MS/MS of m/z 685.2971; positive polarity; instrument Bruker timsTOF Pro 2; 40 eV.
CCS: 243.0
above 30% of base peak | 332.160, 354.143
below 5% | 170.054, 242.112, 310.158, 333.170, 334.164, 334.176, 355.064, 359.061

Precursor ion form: [2M+Na]+. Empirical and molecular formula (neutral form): C17H21N3O4. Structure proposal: COc1cccc(C2CC(C)CN2C(=O)Cn2nc(C)oc2=O)c1.
